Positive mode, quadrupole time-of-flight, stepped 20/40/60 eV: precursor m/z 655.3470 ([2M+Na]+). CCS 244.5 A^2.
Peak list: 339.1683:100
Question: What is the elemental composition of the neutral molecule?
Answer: C18H24N2O3
